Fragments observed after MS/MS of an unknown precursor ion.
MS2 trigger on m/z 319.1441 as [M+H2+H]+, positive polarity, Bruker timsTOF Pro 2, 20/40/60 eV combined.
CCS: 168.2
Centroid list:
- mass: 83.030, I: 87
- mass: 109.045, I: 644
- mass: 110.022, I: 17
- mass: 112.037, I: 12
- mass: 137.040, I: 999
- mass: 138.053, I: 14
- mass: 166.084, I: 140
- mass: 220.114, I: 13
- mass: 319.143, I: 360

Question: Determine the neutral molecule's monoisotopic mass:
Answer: 316.1223
Question: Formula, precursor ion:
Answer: C17H20FN2O3+
Question: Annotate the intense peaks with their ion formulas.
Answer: 137.040 C8H6FO+, 109.045 C7H6F+, 83.030 C5H4F+
Question: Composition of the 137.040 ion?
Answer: C8H6FO+
Question: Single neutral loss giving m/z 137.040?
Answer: C9H14N2O2
Question: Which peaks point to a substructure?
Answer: 109.045 = fluorobenzyl
Question: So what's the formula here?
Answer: C17H17FN2O3
Question: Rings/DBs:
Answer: 10
Question: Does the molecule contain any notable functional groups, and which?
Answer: amide, benzene ring, aryl fluoride
Question: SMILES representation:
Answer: O=C(NC1COc2ccc(F)cc2C1)c1noc2c1CCCC2
